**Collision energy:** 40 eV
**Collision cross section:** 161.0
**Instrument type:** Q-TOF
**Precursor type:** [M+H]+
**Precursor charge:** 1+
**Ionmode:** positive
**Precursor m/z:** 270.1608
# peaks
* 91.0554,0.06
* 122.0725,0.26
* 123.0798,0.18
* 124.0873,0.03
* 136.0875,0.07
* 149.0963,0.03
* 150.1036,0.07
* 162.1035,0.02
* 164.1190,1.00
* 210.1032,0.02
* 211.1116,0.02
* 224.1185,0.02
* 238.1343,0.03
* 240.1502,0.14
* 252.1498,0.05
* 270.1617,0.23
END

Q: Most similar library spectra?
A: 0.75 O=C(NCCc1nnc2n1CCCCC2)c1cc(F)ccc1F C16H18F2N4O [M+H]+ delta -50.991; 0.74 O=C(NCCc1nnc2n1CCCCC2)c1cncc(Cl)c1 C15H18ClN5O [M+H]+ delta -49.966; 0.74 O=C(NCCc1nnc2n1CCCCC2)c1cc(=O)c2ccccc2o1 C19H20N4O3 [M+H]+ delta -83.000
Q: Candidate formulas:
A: C16H19N3O (+2.6 ppm), C14H24NO2P (-3.5 ppm), C15H24ClNO (-4.2 ppm), C9H16FN9 (+8.4 ppm), C13H23N3OS (-9.9 ppm); 12 CHNOPSFCl formulas within 10 ppm
Q: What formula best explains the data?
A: C16H19N3O
Q: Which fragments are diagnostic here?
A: 91.0554 = benzyl/tropylium
Q: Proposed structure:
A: c1ccc(C2OCCC2c2nnc3n2CCCC3)cc1
Q: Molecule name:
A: 3-[(2S,3R)-2-phenyloxolan-3-yl]-5H,6H,7H,8H-[1,2,4]triazolo[4,3-a]pyridine
